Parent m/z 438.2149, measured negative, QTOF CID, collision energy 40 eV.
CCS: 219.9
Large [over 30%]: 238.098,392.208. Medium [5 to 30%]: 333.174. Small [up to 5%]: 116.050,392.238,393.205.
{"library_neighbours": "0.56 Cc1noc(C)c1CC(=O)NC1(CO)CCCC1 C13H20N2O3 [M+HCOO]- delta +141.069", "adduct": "[M+HCOO]-", "candidate_formulas": "C22H27N5O2 (+0.6 ppm), C17H30F3N5S (-1.8 ppm), C10H30F2N9O3P (-2.6 ppm), C19H31N5O2S (-8.0 ppm); 45 CHNOPSFCl formulas within 10 ppm", "formula": "C22H27N5O2", "fragments": "392.208 C22H26N5O2-; 333.174 C20H21N4O-; 238.098 C14H12N3O-", "neutral_losses": "CH2O2 (formic acid from the adduct) to 392.208", "smiles": "c1ccc2c(c1)CCN2C(=O)c1ccc(NC2CCN(CC(=O)NC)CC2)nc1"}
